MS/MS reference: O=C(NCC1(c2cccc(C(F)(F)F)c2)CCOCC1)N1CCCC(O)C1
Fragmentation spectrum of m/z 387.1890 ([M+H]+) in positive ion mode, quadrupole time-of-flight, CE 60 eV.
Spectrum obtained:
mz        I
-------------------
84.082    999
159.043   513
177.051   102
102.093   99
128.072   79
199.073   75
85.066    74
82.066    68
109.046   40
179.067   35
153.052   35
197.058   35
165.051   32
111.045   27
183.042   27
164.044   26
67.056    25
82.030    24
173.058   24
133.046   23
CCS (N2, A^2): 183.2
